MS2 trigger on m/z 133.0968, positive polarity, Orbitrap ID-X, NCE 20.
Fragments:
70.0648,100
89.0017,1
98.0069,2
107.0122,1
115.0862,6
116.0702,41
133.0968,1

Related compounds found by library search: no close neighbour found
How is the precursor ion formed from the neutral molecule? [M+H]+
Which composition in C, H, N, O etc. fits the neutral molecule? C5H12N2O2
Can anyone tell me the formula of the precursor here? C5H13N2O2+
Number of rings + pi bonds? 1
To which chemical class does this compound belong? Organic acids and derivatives > Carboxylic acids and derivatives > Amino acids, peptides, and analogues
What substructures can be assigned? carboxylic acid, primary amine
Predicted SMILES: NCCCC(N)C(=O)O
What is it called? L-ornithine
Source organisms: Caenorhabditis elegans, Homo sapiens and 7 more
